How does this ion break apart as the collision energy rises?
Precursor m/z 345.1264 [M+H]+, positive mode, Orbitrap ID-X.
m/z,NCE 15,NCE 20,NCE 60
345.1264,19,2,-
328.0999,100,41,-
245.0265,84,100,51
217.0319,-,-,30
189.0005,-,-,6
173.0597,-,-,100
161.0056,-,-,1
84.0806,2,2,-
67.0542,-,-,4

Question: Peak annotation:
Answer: 328.0999 C18H18NO3S+, 245.0265 C13H9O3S+, 217.0319 C12H9O2S+
Question: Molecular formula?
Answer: C18H20N2O3S
Question: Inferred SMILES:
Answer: NC(CNC(=O)c1ccc(-c2ccc3c(c2)OCCO3)s1)C1CC1
